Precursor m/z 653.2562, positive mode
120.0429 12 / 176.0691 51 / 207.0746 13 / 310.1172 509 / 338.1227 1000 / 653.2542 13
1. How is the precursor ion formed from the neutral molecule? [2M+Na]+
2. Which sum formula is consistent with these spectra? C15H17N5O3
3. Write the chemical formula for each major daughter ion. 338.1227 C15H17N5NaO3+, 176.0691 C8H11NNaO2+
4. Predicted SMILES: CC(C(=O)N1CCC(C(=O)O)C1)n1nnc(-c2ccccc2)n1
5. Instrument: Bruker timsTOF Pro 2
6. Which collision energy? stepped 20/40/60 eV
7. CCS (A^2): 241.7
